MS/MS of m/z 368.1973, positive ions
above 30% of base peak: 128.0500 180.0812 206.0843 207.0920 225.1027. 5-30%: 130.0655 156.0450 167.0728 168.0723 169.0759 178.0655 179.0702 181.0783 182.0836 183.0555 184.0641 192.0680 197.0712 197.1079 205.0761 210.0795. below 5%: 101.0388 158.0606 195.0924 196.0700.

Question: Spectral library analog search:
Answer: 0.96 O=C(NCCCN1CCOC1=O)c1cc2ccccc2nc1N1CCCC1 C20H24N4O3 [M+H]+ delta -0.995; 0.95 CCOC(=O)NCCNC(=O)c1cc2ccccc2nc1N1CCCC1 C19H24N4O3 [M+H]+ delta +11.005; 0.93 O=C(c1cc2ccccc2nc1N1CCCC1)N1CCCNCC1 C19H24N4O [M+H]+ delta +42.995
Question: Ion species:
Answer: [M+H]+
Question: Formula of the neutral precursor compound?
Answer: C21H25N3O3
Question: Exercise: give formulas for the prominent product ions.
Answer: 225.1027 C14H13N2O+, 207.0920 C14H11N2+, 206.0843 C14H10N2+, 197.0712 C12H9N2O+, 182.0836 C12H10N2+, 181.0783 C12H9N2+, 180.0812 C13H10N+, 128.0500 C9H6N+
Question: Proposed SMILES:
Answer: O=C(NC1CCC(C(=O)O)CC1)c1cc2ccccc2nc1N1CCCC1
Question: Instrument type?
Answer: Bruker timsTOF Pro 2
Question: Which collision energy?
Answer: 60 eV
Question: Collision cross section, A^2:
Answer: 196.2
